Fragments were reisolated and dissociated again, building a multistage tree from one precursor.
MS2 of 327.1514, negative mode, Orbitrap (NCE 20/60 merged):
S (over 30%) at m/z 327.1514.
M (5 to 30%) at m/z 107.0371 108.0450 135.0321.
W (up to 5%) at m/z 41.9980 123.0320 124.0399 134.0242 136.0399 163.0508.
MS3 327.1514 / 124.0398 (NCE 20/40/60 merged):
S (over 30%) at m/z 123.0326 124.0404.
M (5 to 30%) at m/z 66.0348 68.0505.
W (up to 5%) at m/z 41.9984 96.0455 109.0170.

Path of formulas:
C19H20FN2O2-, minus C13H14FN gives C6H6NO2-
Adduct: [M-H]-
Formula: C19H21FN2O2
Smiles: Cc1cc(=O)[nH]cc1C(=O)N1CCCC(c2ccc(F)cc2)CC1
